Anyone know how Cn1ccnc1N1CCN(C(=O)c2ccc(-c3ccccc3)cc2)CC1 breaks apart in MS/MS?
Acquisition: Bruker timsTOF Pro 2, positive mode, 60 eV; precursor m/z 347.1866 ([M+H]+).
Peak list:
{127.055, 4}
{151.055, 15}
{152.063, 100}
{153.070, 98}
{181.065, 26}
CCS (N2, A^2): 187.6
